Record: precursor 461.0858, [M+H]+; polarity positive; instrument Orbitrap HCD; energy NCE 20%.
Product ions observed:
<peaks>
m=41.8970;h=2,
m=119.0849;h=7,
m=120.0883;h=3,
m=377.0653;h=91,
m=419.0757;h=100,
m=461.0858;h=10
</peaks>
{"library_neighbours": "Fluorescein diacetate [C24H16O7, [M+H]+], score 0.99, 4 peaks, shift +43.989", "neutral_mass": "460.0794", "candidate_formulas": "C24H11F3N4O3 (+0.4 ppm), C19H14F6N4OS (-1.6 ppm), C13H22ClF5N4O2S2 (-1.7 ppm), C25H16O9 (-2.0 ppm), C32H13ClN2 (+3.9 ppm); 212 CHNOPSFCl formulas within 5 ppm", "formula": "C25H16O9", "neutral_losses": "C2H2O (ketene) to 419.0757", "groups": "carboxylic acid; ester; lactone; benzene ring", "smiles": "CC(=O)Oc1ccc2c(c1)Oc1cc(OC(C)=O)ccc1C21OC(=O)c2cc(C(=O)O)ccc21", "name": "5-Carboxyfluorescein diacetate"}
